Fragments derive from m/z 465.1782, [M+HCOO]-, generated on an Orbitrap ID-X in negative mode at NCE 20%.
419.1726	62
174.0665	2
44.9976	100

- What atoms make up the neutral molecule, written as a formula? C23H24N4O4
- Major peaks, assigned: 419.1726 C23H23N4O4-; 44.9976 CHO2-
- Name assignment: N-[(2H-1,3-BENZODIOXOL-5-YL)METHYL]-1-[3-(2-METHYLPHENYL)-1,2,4-OXADIAZOL-5-YL]PIPERIDINE-4-CARBOXAMIDE
- Tentative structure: n1c(-c2ccccc2C)noc1N1CCC(C(=O)NCc2ccc3c(c2)OCO3)CC1
